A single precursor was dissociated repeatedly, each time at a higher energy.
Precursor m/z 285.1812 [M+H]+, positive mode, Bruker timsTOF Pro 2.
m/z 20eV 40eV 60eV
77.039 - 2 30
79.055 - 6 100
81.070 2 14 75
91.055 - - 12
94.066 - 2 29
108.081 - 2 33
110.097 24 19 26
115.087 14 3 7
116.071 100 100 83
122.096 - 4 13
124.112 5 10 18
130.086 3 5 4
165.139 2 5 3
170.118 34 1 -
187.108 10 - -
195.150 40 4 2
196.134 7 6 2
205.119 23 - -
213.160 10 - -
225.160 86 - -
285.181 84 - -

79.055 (C6H7+) becomes the base peak at high energy, while 116.071 (C5H10NO2+) holds that role at low energy.
{"formula": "C14H24N2O4", "smiles": "C1CCC2C(C1)N(C(=O)COC)CCN2C(=O)COC"}
